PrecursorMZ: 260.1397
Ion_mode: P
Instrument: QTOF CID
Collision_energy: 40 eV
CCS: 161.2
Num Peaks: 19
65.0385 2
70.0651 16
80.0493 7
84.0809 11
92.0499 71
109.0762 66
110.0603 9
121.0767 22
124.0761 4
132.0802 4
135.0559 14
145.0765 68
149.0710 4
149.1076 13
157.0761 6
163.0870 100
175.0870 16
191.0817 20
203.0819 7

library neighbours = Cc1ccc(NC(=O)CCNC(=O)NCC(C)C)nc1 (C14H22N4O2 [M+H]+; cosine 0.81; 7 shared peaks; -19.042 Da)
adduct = [M+H]+
formula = C14H17N3O2
fragments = 163.0870 C9H11N2O+, 145.0765 C9H9N2+, 92.0499 C6H6N+
groups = amide, lactam, pyridine
smiles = N1(C2CC2)CC(C(=O)Nc2cccc(C)n2)CC1=O
name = 1-cyclopropyl-N-(6-methylpyridin-2-yl)-5-oxopyrrolidine-3-carboxamide
